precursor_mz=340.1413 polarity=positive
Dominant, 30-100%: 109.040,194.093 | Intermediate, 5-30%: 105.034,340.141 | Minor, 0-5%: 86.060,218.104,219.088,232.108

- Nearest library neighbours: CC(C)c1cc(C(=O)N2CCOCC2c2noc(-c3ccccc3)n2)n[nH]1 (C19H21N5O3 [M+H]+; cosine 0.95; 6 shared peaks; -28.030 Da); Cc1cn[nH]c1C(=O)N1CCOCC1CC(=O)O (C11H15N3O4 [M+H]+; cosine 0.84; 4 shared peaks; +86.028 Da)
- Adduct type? [M+H]+
- Which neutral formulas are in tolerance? C14H24ClF2N3S (-2.2 ppm), C16H25Cl2F2N (+2.4 ppm), C17H17N5O3 (+2.6 ppm), C15H27Cl2NO3 (-8.2 ppm); 47 CHNOPSFCl formulas within 10 ppm
- Proposed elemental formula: C17H17N5O3
- Main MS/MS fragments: 232.108 C12H14N3O2+; 194.093 C9H12N3O2+; 109.040 C5H5N2O+
- Inferred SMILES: Cc1cc(C(=O)N2CCOCC2c2noc(-c3ccccc3)n2)[nH]n1
- Instrument: Bruker timsTOF Pro 2
- Energy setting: 20 eV
- Collision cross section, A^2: 182.4
